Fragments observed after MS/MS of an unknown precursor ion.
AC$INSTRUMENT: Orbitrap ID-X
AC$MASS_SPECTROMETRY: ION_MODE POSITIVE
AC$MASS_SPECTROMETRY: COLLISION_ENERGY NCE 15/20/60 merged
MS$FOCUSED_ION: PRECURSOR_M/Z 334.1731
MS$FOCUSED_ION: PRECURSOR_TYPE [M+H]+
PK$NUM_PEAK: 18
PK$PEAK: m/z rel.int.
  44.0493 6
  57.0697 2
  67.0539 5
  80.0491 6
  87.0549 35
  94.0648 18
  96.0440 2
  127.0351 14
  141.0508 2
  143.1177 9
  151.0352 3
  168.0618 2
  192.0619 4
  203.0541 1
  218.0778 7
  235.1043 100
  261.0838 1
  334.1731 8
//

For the [M+H]+ case the neutral comes to 334.1731 - 1.0073 = 333.1658 Da.
Accurate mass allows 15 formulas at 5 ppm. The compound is C18H21F2N3O (+1.7 ppm, 9 rings plus double bonds).
My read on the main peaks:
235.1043 C13H13F2N2+, loss of C5H9NO
218.0778 C13H10F2N+, loss of C5H12N2O
192.0619 C11H8F2N+, loss of C7H14N2O
143.1177 C7H15N2O+, loss of C11H7F2N
127.0351 C7H5F2+, loss of C11H17N3O
94.0648 C6H8N+, loss of C12H14F2N2O
87.0549 C3H7N2O+, loss of C15H15F2N
80.0491 C5H6N+, loss of C13H16F2N2O
44.0493 C2H6N+, loss of C16H16F2N2O
The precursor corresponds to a C18H21F2N3O species with structure CC(C)(C)NC(=O)N1CCn2cccc2C1c1ccc(F)c(F)c1.
